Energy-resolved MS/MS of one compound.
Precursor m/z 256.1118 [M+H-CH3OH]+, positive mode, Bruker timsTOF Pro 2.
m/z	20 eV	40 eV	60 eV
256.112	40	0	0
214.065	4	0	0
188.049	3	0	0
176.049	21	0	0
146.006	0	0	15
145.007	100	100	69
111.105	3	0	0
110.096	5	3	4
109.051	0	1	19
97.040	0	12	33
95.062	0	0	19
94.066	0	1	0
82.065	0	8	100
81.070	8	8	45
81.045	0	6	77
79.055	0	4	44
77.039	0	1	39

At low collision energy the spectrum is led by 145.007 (C4H5N2O2S+); at high energy, 82.065 (C5H8N+) takes over.
Q: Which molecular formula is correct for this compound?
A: C12H21N3O3S
Q: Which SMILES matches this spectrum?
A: C1CC(OC)CCC1N(C)S(=O)(=O)c1cnn(C)c1
